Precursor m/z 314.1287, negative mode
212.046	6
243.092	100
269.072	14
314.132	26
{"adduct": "[M-H]-", "neutral_mass": "315.1365", "formula": "C12H21N5O3S", "fragments": "269.072 C10H13N4O3S-, 243.092 C9H15N4O2S-", "neutral_losses": "C2H7N (dimethylamine or ethylamine) to 269.072", "smiles": "CCNC(=O)NC1CCN(S(=O)(=O)c2cnn(C)c2)CC1", "instrument": "Bruker timsTOF Pro 2", "collision_energy": "20 eV", "ccs": "169.4"}
